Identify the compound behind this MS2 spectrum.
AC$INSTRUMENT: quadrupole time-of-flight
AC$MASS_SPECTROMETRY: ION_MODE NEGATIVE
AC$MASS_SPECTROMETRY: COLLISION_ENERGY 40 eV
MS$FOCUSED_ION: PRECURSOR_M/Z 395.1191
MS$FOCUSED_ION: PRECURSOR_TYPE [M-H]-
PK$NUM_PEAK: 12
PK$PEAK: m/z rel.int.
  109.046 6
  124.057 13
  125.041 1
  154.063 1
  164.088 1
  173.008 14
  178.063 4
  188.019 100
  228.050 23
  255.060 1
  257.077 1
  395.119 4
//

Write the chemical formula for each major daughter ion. 228.050 C10H11FNO2S-; 188.019 C7H7FNO2S-; 178.063 C8H8N3O2-; 173.008 C7H6FO2S-; 109.046 C7H6F-. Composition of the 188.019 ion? C7H7FNO2S-. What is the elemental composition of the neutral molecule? C17H21FN4O4S. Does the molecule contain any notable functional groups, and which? aniline nitrogen, sulfonamide, benzene ring, pyrrolidine, pyrimidine, aryl fluoride. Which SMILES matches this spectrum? Cc1ccc(F)cc1S(=O)(=O)NC1CCN(c2cc(=O)n(C)c(=O)n2C)C1.
